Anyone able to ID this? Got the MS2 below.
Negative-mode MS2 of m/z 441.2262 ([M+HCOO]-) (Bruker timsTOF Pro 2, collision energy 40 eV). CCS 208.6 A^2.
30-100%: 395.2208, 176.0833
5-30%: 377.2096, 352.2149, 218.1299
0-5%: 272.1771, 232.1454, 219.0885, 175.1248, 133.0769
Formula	C21H28N6O2
Smiles	CC1CCCN(c2cc(C(=O)NCC3CCn4ncc(C(N)=O)c4C3)ccn2)C1
